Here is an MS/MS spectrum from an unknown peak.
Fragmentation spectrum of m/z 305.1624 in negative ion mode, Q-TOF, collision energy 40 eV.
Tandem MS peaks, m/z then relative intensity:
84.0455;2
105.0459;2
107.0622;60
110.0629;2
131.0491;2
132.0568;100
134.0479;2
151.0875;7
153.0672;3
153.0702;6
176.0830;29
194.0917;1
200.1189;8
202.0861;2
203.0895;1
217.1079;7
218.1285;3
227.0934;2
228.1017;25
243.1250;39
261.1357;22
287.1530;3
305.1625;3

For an [M-H]- ion, the uncharged species has mass 305.1624 + 1.0073 = 306.1697 Da.
My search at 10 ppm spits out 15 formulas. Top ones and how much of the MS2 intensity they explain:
C15H22N4O3 +1.6 ppm, 99%
C13H27N2O4P -3.8 ppm, 63%
C13H19FN8 -6.5 ppm, 90%
Evidence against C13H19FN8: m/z 261.1357 is matched only by C13H17N4O2- from C15H22N4O3.
With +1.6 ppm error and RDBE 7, C15H22N4O3 fits the fragments better than the alternatives.
Interpreting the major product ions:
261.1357 C13H17N4O2-, loss of C2H4O
243.1250 C13H15N4O-, loss of C2H6O2
176.0830 C9H10N3O-, loss of C6H11NO2
132.0568 C7H6N3-, loss of C8H15NO3
107.0622 C6H7N2-, loss of C9H14N2O3
Taken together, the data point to CC1Cc2c(C(=O)N3CCNC(=O)C3(C)C)n[nH]c2C(C)O1 (C15H22N4O3).
